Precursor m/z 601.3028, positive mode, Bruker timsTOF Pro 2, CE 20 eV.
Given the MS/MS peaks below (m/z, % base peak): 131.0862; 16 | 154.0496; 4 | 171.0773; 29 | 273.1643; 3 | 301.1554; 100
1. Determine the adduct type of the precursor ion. [2M+H]+
2. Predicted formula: C17H20N2O3
3. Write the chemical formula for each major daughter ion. 301.1554 C17H21N2O3+; 171.0773 C7H11N2O3+; 154.0496 C7H8NO3+; 131.0862 C10H11+
4. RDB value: 9
5. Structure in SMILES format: O=C(CCN1C(=O)CCC1=O)NC1(c2ccccc2)CCC1
